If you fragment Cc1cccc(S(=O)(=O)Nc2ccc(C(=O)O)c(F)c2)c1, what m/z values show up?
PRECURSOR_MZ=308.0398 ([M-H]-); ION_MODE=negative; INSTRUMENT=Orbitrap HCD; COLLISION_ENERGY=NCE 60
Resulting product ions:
109.0328 | 1.00
110.0405 | 0.83 C6H5FN-
200.0871 | 0.42
89.0265 | 0.34 C6H3N-
198.0719 | 0.23
264.0488 | 0.18 C13H11FNO2S-
